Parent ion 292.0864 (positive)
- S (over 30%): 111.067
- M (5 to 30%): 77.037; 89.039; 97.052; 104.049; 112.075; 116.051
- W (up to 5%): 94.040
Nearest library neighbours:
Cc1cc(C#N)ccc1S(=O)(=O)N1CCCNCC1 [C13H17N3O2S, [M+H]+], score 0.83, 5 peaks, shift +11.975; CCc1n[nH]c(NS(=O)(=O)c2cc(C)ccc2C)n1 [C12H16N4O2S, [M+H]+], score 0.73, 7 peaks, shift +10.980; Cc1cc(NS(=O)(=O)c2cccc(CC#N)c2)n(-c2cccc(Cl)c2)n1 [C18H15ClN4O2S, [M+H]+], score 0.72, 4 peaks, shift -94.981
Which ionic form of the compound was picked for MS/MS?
[M+H]+
Possible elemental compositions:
C12H13N5O2S (+0.4 ppm), C7H14ClN9S (+3.4 ppm), C7H13F4N5OS (+4.9 ppm), C7H19FN3O4PS (-9.2 ppm); 42 CHNOPSFCl formulas within 10 ppm
Molecular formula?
C12H13N5O2S
Determine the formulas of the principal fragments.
116.051 C8H6N+; 111.067 C4H7N4+; 97.052 C3H5N4+; 94.040 C4H4N3+; 89.039 C7H5+; 77.037 C6H5+
Notable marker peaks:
77.037 = phenyl
SMILES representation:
CCc1n[nH]c(NS(=O)(=O)c2cccc(CC#N)c2)n1
Which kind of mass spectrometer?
Bruker timsTOF Pro 2
Energy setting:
60 eV
Collision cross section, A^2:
225.4
